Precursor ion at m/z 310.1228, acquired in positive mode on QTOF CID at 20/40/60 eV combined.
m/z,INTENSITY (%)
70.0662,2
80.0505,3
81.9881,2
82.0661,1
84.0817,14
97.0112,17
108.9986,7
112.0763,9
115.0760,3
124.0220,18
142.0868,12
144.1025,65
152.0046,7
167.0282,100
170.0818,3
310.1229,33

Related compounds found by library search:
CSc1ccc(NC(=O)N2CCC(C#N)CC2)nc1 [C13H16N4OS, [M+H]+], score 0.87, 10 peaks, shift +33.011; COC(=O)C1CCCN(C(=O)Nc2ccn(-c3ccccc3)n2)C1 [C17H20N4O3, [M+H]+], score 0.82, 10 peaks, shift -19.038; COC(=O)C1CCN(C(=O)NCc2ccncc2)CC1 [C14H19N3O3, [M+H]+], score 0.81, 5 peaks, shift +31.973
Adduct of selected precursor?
[M+H]+
Formula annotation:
C14H19N3O3S
Indicative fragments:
84.0817 = tetrahydropyridinium (piperidine type)
What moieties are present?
ester, methoxy, urea, thioether, pyridine, piperidine
Enter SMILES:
CSc1ccc(NC(=O)N2CCCC(C(=O)OC)C2)nc1
Annotated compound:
methyl 1-{[5-(methylsulfanyl)pyridin-2-yl]carbamoyl}piperidine-3-carboxylate
